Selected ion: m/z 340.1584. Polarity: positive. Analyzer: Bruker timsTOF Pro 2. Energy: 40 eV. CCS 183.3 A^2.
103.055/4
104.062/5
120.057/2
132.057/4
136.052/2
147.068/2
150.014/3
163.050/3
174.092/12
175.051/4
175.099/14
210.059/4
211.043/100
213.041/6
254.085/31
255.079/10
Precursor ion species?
[M+H]+
Predicted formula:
C17H25NO4S
Can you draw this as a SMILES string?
CCc1ccc(C(=O)N2CCOCC2(C)CC)cc1S(C)(=O)=O
